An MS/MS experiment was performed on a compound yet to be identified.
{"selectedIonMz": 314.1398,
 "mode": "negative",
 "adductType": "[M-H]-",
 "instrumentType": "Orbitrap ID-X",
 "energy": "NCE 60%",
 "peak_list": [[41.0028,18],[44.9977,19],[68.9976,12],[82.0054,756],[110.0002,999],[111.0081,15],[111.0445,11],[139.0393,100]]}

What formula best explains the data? C18H21NO4. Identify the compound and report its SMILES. CCCCc1ccc(NC(=O)c2cc(=O)c(OCC)co2)cc1.
